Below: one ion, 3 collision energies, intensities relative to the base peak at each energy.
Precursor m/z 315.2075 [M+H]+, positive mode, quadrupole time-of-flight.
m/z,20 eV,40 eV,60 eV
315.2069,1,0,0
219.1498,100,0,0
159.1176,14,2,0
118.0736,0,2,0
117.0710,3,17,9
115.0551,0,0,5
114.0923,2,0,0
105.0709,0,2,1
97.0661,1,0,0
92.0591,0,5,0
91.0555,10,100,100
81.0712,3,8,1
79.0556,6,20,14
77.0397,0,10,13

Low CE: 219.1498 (C13H19N2O+) most intense. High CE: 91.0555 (C7H7+) most intense.
Annotate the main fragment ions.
219.1498 C13H19N2O+, 159.1176 C12H15+, 117.0710 C9H9+, 91.0555 C7H7+, 79.0556 C6H7+, 77.0397 C6H5+
What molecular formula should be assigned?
C19H26N2O2
Translate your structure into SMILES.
O=C(NC1C=CC(CO)C1)NC(CC1CCC1)c1ccccc1
